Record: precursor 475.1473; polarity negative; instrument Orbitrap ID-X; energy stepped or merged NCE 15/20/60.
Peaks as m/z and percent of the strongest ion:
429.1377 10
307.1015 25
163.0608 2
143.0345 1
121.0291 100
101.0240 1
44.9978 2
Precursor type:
[M+HCOO]-
What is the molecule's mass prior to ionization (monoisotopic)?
430.1475
Which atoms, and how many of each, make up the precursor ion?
C20H27O13-
Write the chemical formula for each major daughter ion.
429.1377 C19H25O11-; 307.1015 C12H19O9-; 121.0291 C7H5O2-
Fragment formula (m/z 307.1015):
C12H19O9-
Parent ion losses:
CH2O2 (formic acid from the adduct) to 429.1377
Suggest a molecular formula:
C19H26O11
Sum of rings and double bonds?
7
What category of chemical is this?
Organooxygen compounds / Carbohydrates and carbohydrate conjugates
Notes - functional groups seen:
ester, alcohol, glycoside, benzene ring
Structural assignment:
O=C(OCC1OC(OC2COC(CO)C(O)C2O)C(O)C(O)C1O)c1ccccc1
